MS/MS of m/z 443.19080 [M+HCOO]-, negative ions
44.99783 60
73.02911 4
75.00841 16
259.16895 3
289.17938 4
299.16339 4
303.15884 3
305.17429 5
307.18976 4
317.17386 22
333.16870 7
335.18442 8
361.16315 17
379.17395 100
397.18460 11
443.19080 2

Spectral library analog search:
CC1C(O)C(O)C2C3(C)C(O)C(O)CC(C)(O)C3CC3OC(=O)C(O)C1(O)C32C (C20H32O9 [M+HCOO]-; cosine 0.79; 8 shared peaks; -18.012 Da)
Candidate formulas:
C12H22F4N10O (+3.0 ppm), C22H27FN4S (-3.6 ppm), C20H30O8 (-3.7 ppm); 44 CHNOPSFCl formulas within 5 ppm
Deduce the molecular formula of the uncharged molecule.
C20H30O8
List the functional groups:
lactone; alcohol
Substance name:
Picras-4-en-16-one, 1,2,11,12,14,15-hexahydroxy-, (1beta,2alpha,9xi,11beta,12alpha,15beta)-
Structure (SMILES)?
CC1=C2CC3OC(=O)C(O)C4(O)C(C)C(O)C(O)C(C2(C)C(O)C(O)C1)C34C
MS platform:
Orbitrap ID-X
CE:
30% (normalized)
